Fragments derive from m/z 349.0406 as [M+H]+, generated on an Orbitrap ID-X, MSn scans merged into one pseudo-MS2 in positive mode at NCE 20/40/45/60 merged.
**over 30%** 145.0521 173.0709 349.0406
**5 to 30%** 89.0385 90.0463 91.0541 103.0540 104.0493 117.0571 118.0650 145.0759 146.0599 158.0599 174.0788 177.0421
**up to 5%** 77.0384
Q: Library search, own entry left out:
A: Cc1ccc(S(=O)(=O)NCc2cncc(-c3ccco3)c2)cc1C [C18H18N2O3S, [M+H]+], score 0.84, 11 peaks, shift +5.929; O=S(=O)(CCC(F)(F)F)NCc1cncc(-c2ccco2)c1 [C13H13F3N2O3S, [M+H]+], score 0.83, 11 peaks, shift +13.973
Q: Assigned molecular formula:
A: C16H13ClN2O3S
Q: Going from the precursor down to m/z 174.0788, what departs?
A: C6H4ClO2S
Q: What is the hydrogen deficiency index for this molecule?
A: 11
Q: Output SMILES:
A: O=S(=O)(NCc1cncc(-c2ccco2)c1)c1ccccc1Cl
